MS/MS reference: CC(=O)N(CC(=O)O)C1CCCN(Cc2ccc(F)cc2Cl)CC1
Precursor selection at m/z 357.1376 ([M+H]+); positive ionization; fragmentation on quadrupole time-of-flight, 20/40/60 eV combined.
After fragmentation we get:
abundant (30-100%):
143.006 [C7H5ClF+] / 240.095 [C13H16ClFN+] / 357.138 [C17H23ClFN2O3+]
low abundance (0-5%):
96.081 [C6H10N+] / 107.029 [C7H4F+] / 186.048 [C9H10ClFN+]
